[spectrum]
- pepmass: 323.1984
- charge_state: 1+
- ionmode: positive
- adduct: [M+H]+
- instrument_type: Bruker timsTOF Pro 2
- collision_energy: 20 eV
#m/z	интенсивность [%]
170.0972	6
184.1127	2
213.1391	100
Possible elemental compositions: C18H22N6 (+1.6 ppm), C17H27ClN4 (-4.0 ppm), C22H26O2 (-6.7 ppm); 24 CHNOPSFCl formulas within 10 ppm
State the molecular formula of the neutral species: C18H22N6
Annotated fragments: 213.1391 C14H17N2+; 170.0972 C12H12N+
Unsaturation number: 11
2D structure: C1(c2c[nH]c3ccccc23)CCN(Cc2nnnn2C2CC2)CC1
